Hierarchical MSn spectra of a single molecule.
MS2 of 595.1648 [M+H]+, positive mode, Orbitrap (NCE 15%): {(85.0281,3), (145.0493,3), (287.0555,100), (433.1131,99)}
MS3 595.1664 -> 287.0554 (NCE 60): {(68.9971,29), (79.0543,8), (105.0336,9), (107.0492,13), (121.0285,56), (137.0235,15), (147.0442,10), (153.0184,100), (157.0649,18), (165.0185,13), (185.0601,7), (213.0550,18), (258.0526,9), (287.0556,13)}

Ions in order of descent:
C27H31O15+ -(C12H20O9)-> C15H11O6+
Best-fit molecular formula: C27H30O15. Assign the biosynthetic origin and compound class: Shikimates and Phenylpropanoids; Flavonoids; Flavonols. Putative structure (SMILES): c12c(O)cc(OC3OC(C)C(O)C(O)C3O)cc1oc(-c1ccc(O)cc1)c(OC1OC(CO)C(O)C(O)C1O)c2=O.
